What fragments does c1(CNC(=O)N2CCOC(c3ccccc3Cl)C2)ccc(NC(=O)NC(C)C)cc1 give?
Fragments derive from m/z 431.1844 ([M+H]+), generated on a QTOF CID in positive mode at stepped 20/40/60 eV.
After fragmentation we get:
**big peaks (> 30 %)** 106.0653 [C7H8N+],179.1185 [C10H15N2O+]
**mid-size peaks (5–30 %)** 191.1183 [C11H15N2O+],94.0652 [C6H8N+],198.0684 [C10H13ClNO+],224.0476 [C11H11ClNO2+]
**small peaks (≤ 5 %)** 77.0385 [C6H5+],241.0739 [C11H14ClN2O2+],317.1048 [C17H18ClN2O2+],70.0287 [C3H4NO+],234.1236 [C12H16N3O2+],431.1837 [C22H28ClN4O3+]
Ion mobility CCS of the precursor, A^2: 214.7
